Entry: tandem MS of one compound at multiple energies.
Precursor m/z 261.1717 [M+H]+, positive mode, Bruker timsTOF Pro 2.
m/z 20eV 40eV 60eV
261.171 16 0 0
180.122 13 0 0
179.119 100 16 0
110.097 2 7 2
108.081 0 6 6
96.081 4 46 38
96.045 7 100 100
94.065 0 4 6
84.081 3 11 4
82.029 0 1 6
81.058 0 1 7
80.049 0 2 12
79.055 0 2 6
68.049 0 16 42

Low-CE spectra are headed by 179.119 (C10H15N2O+); high-CE spectra are headed by 96.045 (C5H6NO+).
From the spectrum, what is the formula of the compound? C14H20N4O. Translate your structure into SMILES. Cc1cnn(CC2CCCN2Cc2cc(C)no2)c1.
